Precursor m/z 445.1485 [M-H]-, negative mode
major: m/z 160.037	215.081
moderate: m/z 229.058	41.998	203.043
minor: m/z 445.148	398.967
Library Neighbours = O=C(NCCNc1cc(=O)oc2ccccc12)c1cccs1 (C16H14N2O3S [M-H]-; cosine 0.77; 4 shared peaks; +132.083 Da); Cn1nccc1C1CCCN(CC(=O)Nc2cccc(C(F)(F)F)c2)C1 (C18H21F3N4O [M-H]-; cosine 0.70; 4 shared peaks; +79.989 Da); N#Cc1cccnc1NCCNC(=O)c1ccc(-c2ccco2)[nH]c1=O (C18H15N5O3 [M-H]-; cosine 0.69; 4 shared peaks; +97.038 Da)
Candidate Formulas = C22H21F3N4O3 (-1.8 ppm), C24H25ClF2N2O2 (-3.3 ppm), C20H23FN6O3S (+4.8 ppm); 126 CHNOPSFCl formulas within 5 ppm
Formula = C22H21F3N4O3
Precursor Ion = C22H20F3N4O3-
Groups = urea, benzene ring, trifluoromethyl
Smiles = CCOc1ccc(-c2ccc(=O)n(CCNC(=O)Nc3ccc(C(F)(F)F)cc3)n2)cc1
Instrument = Orbitrap ID-X
Collision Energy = NCE 20
